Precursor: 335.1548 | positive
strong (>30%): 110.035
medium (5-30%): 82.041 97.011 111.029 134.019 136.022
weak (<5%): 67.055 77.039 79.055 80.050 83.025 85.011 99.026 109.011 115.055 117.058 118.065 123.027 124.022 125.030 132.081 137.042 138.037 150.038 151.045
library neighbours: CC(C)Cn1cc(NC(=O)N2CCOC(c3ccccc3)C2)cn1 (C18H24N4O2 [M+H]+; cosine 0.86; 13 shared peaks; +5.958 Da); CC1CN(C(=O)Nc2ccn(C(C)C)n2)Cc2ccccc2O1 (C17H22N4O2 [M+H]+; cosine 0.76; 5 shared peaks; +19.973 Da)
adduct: [M+H]+
formula: C16H22N4O2S
precursor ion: C16H23N4O2S+
fragments: 136.022 C7H6NS+, 134.019 C8H6S+, 125.030 C6H7NS+, 110.035 C4H4N3O+, 109.011 C6H5S+, 97.011 C5H5S+, 82.041 C3H4N3+
smiles: CC1CN(C(=O)Nc2cnn(C(C)C)c2)CC(c2ccsc2)O1
instrument: Bruker timsTOF Pro 2
collision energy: 60 eV
ccs: 185.8
